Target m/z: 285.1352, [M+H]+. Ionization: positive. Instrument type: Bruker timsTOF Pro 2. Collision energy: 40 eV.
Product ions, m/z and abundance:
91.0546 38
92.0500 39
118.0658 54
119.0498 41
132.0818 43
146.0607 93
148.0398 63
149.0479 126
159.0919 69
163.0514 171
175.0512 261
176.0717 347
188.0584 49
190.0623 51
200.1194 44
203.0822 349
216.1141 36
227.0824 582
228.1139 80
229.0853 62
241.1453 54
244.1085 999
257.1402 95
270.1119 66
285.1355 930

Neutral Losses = CH3 (a methyl radical) to 270.1119; CO (carbon monoxide) to 257.1402
Formula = C15H16N4O2
Smiles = Cc1nc(C)c(C)c(Nc2ccc3c(c2)oc(=O)n3C)n1
